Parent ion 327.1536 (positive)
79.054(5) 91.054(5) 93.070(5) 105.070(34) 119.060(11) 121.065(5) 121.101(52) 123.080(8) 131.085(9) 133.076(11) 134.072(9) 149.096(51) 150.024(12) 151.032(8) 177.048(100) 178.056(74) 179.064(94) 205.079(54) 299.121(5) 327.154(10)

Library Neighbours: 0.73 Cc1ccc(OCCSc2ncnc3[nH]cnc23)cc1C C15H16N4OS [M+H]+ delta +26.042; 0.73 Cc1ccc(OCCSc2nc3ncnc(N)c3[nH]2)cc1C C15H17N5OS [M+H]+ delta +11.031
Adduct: [M+H]+
Formula: C19H22N2OS
Smiles: CCn1c(SCCOc2ccc(C)c(C)c2)nc2ccccc21
Instrument: Orbitrap ID-X
Collision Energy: NCE 45%
